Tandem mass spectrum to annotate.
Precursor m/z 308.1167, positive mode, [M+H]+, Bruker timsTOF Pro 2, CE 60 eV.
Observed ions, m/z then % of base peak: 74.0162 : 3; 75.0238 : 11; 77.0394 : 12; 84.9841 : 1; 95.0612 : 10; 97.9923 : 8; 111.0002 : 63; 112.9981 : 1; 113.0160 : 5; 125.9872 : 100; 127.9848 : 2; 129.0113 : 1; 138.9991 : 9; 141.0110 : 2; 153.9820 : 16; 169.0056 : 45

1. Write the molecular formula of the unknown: C15H18ClN3O2
2. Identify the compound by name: 4-chloro-2-methoxy-N-[3-(1-methyl-1H-pyrazol-4-yl)propyl]benzamide
3. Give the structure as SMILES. COc1cc(Cl)ccc1C(=O)NCCCc1cnn(C)c1
